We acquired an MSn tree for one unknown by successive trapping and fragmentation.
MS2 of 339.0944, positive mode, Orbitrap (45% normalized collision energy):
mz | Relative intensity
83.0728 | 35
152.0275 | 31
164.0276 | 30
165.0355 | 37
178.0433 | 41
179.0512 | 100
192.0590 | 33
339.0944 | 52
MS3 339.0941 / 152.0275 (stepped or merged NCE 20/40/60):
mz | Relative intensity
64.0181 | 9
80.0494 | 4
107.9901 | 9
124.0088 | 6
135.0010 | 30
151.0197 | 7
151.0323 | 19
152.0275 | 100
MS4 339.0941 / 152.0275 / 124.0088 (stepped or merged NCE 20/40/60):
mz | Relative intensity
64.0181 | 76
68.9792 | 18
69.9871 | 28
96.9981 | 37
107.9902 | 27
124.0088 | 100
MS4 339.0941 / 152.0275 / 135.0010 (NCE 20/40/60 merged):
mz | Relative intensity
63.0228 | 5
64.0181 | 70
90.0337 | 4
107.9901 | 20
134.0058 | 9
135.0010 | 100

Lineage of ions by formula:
C14H19N4O2S2+, minus C8H13NO2S gives C6H6N3S+, minus CH2N gives C5H4N2S+
C14H19N4O2S2+, minus C8H13NO2S gives C6H6N3S+, minus H3N gives C6H3N2S+
Adduct	[M+H]+
Formula	C14H18N4O2S2
Smiles	O=S(=O)(C1CC1)N1CCCN(c2ncnc3sccc23)CC1
Name	1-(cyclopropanesulfonyl)-4-{thieno[2,3-d]pyrimidin-4-yl}-1,4-diazepane
